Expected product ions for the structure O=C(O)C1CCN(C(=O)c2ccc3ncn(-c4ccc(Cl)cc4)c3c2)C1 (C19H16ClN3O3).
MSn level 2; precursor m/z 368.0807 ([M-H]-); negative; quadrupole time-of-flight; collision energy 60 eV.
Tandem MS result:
117.0480 82
151.0092 90
160.0500 142 C8H6N3O-
172.0505 527
172.0554 273
214.0976 536 C12H12N3O-
217.0649 26
225.0223 773 C13H6ClN2-
227.0360 210 C13H8ClN2-
227.0426 43
228.0443 73
234.0676 33 C14H8N3O-
270.0465 77 C14H9ClN3O-
281.0372 49
282.0414 999 C15H9ClN3O-
CCS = 193.3
